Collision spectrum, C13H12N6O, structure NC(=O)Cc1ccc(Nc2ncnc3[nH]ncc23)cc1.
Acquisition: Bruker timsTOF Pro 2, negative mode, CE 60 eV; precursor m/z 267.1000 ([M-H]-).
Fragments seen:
dominant (> 30 %): [90.010, 92.027, 130.054, 132.032, 154.053]
intermediate (5–30 %): [65.016, 105.034, 106.028, 117.054, 133.040, 194.070]
minor (≤ 5 %): [116.053, 174.069]
Collision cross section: 165.1
